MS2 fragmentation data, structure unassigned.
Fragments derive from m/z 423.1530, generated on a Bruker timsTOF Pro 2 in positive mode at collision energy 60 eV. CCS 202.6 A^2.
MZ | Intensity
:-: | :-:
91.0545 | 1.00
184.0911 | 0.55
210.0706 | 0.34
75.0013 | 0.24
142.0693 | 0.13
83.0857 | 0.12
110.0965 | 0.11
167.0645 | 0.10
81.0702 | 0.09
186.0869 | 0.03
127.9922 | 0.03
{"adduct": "[M+H]+", "neutral_mass": "422.1446", "precursor_ion": "C19H27N4O3S2+", "fragments": "210.0706 C9H12N3OS+; 184.0911 C8H14N3S+; 91.0545 C7H7+", "diagnostic_ions": "91.0545 = benzyl/tropylium", "formula": "C19H26N4O3S2", "rdbe": "9", "groups": "sulfone; urea; benzene ring", "smiles": "O=C(NCCCS(=O)(=O)Cc1ccccc1)Nc1nnc(C2CCCCC2)s1"}
